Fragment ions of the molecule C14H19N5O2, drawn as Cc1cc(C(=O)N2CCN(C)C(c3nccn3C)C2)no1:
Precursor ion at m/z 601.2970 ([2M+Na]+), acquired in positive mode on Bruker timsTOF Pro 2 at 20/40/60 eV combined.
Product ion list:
| m/z | I % | ion |
| ----- | ----- | ----- |
| 83.057 | 5 |  |
| 97.075 | 6 | C3H10N2Na+ |
| 97.077 | 16 | C5H9N2+ |
| 140.072 | 4 |  |
| 146.066 | 3 |  |
| 312.144 | 100 | C14H19N5NaO2+ |
